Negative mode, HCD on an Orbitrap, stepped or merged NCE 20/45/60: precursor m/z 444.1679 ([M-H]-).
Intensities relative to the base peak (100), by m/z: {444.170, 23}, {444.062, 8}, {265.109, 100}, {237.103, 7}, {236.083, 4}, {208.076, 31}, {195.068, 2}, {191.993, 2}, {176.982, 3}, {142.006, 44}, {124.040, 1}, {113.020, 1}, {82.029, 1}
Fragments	265.109 C15H13N4O-, 237.103 C15H13N2O-, 236.083 C14H10N3O-
Formula	C24H23N5O4
Rdbe	16
Groups	methoxy; urea; benzene ring; pyrazole; pyrimidine
Smiles	COc1cc(NC(=O)N2CCc3c(nc4cc(-c5ccccc5)[nH]n4c3=O)C2)cc(OC)c1
